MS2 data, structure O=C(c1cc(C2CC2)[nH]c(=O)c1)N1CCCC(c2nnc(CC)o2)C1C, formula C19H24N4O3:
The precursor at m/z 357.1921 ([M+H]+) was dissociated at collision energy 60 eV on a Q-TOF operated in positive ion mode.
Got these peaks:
| m/z | rel. int. |
|---|---|
| 68.0503 | 6 |
| 77.0394 | 71 |
| 78.0343 | 4 |
| 79.0550 | 72 |
| 80.0502 | 5 |
| 89.0389 | 5 |
| 91.0553 | 21 |
| 105.0345 | 6 |
| 106.0658 | 100 |
| 107.0494 | 17 |
| 116.0499 | 5 |
| 119.0374 | 8 |
| 132.0442 | 4 |
| 134.0605 | 24 |
| 140.0500 | 4 |
| 151.0879 | 8 |
| 154.0653 | 3 |
| 162.0549 | 6 |
| 179.1193 | 8 |
| 187.0486 | 4 |
